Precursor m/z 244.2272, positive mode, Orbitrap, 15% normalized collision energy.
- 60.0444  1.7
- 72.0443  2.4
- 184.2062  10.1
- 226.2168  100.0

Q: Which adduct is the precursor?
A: [M+H]+
Q: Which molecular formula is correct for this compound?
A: C14H29NO2
Q: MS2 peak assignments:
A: 226.2168 C14H28NO+; 184.2062 C12H26N+
Q: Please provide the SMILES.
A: CC(C)(O)CCCCCCCCCNC(C)=O
